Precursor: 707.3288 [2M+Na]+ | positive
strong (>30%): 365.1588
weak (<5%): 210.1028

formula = C18H22N4O3
precursor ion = C36H44N8NaO6+
fragments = 365.1588 C18H22N4NaO3+; 210.1028 C13H12N3+
smiles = O=C(CN1CCCC1C(=O)O)NCc1ccccc1Cn1cccn1
instrument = Bruker timsTOF Pro 2
collision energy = 40 eV
ccs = 254.6
